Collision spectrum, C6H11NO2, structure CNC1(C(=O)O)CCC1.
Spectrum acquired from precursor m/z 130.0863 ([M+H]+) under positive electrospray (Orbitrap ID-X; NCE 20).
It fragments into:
53.0383 ... 3 C4H5+, 56.0492 ... 7 C3H6N+, 70.0648 ... 5 C4H8N+, 84.0804 ... 100 C5H10N+, 99.0437 ... 3 C5H7O2+, 112.0753 ... 12 C6H10NO+, 130.0859 ... 14 C6H12NO2+
